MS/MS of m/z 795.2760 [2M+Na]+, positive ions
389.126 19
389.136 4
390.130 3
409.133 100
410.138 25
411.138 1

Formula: C21H20F2N2O3
Precursor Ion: C42H40F4N4NaO6+
Fragments: 409.133 C21H20F2N2NaO3+
Instrument: Bruker timsTOF Pro 2
Collision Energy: 20/40/60 eV combined
Ccs: 262.5
